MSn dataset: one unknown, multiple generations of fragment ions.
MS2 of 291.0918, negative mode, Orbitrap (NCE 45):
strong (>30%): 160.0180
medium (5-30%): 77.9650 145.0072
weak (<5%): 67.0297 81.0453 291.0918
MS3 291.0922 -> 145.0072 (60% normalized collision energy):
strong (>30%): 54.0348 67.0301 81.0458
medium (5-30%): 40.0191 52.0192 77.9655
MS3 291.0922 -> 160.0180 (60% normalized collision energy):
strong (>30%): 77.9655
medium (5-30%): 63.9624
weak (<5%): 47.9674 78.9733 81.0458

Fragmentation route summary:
C13H15N4O2S- -(C9H10N2)-> C4H5N2O2S-
C13H15N4O2S- -(C9H9N)-> C4H6N3O2S-
ADDUCT	[M-H]-
FORMULA	C13H16N4O2S
SMILES	Cn1cnc(S(=O)(=O)NC2Cc3ccccc3C2N)c1
